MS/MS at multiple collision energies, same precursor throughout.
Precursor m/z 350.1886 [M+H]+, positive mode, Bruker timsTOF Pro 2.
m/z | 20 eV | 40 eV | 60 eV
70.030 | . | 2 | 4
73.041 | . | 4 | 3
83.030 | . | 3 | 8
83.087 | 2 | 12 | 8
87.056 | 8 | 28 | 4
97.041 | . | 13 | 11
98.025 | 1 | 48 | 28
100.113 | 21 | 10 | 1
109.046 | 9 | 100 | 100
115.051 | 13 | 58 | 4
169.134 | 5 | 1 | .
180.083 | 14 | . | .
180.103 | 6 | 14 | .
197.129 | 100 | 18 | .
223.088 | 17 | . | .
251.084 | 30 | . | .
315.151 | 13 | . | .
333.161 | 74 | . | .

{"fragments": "333.161 C18H22FN2O3+; 315.151 C18H20FN2O2+; 251.084 C12H12FN2O3+; 223.088 C11H12FN2O2+; 180.083 C10H11FNO+; 115.051 C4H7N2O2+; 109.046 C7H6F+; 100.113 C6H14N+", "formula": "C18H24FN3O3", "smiles": "NC(=O)CC(NC(=O)Cc1cccc(F)c1)C(=O)NC1CCCCC1"}
